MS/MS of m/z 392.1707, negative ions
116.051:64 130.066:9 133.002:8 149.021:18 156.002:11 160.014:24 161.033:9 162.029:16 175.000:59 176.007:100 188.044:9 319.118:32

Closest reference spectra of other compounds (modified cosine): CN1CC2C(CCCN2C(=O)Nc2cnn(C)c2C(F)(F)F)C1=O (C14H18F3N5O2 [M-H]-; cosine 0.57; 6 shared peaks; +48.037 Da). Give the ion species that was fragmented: [M-H]-. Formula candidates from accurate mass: C19H22F3N5O (+0.8 ppm), C10H25F2N7O7 (-1.0 ppm), C16H31N3O4S2 (+6.0 ppm), C13H25ClFN9O2 (-6.1 ppm); 79 CHNOPSFCl formulas within 10 ppm. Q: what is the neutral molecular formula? C19H22F3N5O. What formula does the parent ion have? C19H21F3N5O-. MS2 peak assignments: 319.118 C16H14F3N4-, 176.007 C5HF3N3O-, 116.051 C8H6N-. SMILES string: CCn1ncc(NC(=O)N2CCCN3c4ccccc4CC3C2)c1C(F)(F)F. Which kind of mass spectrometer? Bruker timsTOF Pro 2. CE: 60 eV. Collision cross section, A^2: 191.8.
